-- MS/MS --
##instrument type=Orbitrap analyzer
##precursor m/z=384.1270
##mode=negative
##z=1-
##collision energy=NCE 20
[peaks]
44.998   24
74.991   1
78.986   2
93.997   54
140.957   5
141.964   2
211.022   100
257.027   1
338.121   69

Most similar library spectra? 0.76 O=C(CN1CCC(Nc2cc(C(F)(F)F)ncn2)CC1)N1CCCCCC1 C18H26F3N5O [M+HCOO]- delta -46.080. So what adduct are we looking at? [M+HCOO]-. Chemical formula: C12H25N3O4S2. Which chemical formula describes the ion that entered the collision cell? C13H26N3O6S2-. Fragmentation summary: 338.121 C12H24N3O4S2-, 211.022 C5H11N2O3S2-, 140.957 CH3NO3S2-. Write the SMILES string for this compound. CCC(C)(C)CNC(=O)N1CCS(=O)(=NS(C)(=O)=O)CC1.
